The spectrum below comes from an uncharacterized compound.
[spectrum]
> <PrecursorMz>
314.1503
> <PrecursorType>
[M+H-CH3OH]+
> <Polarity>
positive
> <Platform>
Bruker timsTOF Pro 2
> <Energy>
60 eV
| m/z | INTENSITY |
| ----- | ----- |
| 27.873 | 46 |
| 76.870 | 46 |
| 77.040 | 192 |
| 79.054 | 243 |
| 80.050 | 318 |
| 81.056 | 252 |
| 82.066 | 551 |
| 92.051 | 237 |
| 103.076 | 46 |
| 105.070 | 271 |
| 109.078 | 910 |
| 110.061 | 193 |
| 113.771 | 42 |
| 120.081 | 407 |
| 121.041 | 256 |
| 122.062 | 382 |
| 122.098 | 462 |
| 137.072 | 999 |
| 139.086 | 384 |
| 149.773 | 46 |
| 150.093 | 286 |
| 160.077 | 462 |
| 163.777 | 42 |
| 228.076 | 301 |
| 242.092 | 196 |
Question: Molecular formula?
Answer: C18H23N3O4
Question: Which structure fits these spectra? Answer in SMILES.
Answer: COCc1ccc(C2CCCN2C(=O)Nc2c(C)ccn(C)c2=O)o1
